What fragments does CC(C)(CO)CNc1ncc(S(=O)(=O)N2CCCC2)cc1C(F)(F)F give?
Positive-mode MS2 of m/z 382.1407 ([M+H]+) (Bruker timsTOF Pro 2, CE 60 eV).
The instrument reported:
123.036[37] 128.031[81] 134.022[53] 141.026[100](C6H3F2N2+)
143.042[90] 151.048[26] 155.042[62] 161.032[30](C6H4F3N2+)
162.041[28] 163.048[23](C6H6F3N2+) 174.040[19] 177.027[15]
179.043[45] 191.043[20] 230.104[17] 247.106[19](C11H14F3N2O+)
